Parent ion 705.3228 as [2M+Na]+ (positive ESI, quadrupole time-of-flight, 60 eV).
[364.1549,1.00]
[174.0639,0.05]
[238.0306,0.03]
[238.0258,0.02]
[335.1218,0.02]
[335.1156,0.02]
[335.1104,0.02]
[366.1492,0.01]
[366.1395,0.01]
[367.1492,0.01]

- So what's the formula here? C17H27NO4S
- Elucidated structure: CCOc1cc(S(=O)(=O)N2CCC(C)CC2)c(OCC)cc1C
